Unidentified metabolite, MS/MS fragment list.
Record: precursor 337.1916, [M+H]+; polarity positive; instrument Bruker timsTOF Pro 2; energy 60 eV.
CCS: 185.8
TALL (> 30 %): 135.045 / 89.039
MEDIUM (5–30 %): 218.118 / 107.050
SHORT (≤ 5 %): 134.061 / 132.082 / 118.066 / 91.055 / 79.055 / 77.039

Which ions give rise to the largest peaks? 218.118 C13H16NO2+; 135.045 C8H7O2+; 107.050 C7H7O+; 89.039 C7H5+; 77.039 C6H5+. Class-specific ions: 91.055 = benzyl/tropylium, 77.039 = phenyl. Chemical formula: C21H24N2O2. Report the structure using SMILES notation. O=C(c1cccc(CO)c1)N1CCCC1CN1CCc2ccccc21.
